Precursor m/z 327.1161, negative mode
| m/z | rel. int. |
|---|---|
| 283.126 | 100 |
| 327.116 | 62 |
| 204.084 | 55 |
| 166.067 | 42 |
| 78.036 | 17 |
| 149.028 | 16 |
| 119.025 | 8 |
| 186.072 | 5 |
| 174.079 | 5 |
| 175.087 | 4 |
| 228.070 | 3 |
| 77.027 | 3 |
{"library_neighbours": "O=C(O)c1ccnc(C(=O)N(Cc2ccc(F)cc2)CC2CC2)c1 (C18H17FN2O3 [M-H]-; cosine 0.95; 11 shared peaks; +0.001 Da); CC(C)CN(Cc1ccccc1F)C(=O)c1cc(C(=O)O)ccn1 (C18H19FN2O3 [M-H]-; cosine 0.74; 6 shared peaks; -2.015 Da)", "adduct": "[M-H]-", "formula": "C18H17FN2O3", "neutral_losses": "CO2 (carbon dioxide) to 283.126", "smiles": "O=C(O)c1cc(C(=O)N(Cc2ccc(F)cc2)CC2CC2)ccn1", "name": "4-[(cyclopropylmethyl)[(4-fluorophenyl)methyl]carbamoyl]pyridine-2-carboxylic acid", "instrument": "Bruker timsTOF Pro 2", "collision_energy": "20/40/60 eV combined", "ccs": "183.6"}
